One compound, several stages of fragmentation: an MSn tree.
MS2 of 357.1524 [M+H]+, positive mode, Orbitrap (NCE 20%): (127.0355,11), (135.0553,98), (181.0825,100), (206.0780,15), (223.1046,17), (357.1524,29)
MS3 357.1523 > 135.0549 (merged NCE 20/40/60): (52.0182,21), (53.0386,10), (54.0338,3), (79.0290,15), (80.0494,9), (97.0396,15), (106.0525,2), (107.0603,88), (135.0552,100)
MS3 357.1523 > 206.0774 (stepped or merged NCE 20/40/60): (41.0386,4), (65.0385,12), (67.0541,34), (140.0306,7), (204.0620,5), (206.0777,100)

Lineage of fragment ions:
C19H19F2N4O+ -(C12H12F2N2)-> C7H7N2O+
FORMULA: C19H18F2N4O
SMILES: Fc1ccc(C2(c3noc(CCc4cnccn4)n3)CCCC2)c(F)c1
